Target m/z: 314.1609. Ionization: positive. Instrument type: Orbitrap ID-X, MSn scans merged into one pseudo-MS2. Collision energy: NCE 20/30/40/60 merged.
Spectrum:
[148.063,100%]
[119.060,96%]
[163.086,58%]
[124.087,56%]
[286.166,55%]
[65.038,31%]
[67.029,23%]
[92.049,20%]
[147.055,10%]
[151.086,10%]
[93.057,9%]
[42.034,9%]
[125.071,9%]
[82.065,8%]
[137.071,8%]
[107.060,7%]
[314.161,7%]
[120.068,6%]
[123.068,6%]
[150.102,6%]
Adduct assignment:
[M+H]+
Formula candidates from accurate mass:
C16H27NOS2 (+0.7 ppm), C16H19N5O2 (-0.8 ppm), C8H21ClFN9O (-1.7 ppm), C15H23NO6 (+3.5 ppm), C11H22F3N5S (-3.8 ppm); 13 CHNOPSFCl formulas within 5 ppm
Chemical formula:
C16H19N5O2
What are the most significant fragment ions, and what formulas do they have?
163.086 C9H11N2O+; 148.063 C8H8N2O+; 119.060 C7H7N2+
Anyone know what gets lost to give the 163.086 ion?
C7H9N3O
Resolved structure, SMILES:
COc1cc(N2CCN(c3nc(C)cc(C)n3)CC2=O)ccn1
